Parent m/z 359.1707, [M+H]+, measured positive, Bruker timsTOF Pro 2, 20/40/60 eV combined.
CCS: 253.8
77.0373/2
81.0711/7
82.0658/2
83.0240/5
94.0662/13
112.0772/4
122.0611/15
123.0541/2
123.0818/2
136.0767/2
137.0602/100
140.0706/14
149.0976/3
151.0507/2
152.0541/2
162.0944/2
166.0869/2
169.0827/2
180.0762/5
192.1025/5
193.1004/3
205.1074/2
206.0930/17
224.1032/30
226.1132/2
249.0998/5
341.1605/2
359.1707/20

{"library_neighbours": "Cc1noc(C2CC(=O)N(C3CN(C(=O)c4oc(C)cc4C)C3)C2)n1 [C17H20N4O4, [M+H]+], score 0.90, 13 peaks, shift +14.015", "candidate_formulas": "C18H22N4O4 (-1.9 ppm), C11H19FN10O3 (+2.4 ppm), C10H27ClN8O2S (-8.9 ppm); 67 CHNOPSFCl formulas within 10 ppm", "formula": "C18H22N4O4", "smiles": "CCc1cc(C)c(C(=O)N2CC(N3CC(c4nc(C)no4)CC3=O)C2)o1"}
